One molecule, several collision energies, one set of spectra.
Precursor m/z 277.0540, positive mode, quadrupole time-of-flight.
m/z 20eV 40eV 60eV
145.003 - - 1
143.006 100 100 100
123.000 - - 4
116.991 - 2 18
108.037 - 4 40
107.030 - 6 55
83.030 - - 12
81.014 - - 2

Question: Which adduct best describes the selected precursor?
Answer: [M+H]+
Question: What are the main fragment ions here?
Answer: 143.006 C7H5ClF+; 108.037 C7H5F+; 107.030 C7H4F+
Question: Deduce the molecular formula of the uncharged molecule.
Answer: C14H10ClFN2O
Question: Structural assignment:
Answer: Cc1ccn(Cc2ccc(F)cc2Cl)c(=O)c1C#N
